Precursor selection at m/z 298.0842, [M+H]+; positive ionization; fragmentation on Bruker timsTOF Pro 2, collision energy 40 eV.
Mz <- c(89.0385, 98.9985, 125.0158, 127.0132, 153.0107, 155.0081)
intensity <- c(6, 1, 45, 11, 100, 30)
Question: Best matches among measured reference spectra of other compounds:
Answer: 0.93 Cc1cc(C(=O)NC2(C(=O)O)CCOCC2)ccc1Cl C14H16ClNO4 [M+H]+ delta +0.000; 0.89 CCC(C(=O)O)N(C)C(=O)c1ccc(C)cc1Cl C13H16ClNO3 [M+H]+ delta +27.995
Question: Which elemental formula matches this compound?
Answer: C14H16ClNO4
Question: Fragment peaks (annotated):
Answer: 153.0107 C8H6ClO+, 125.0158 C7H6Cl+, 89.0385 C7H5+
Question: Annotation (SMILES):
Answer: COC1(C(=O)O)CCN(C(=O)c2cccc(C)c2Cl)C1
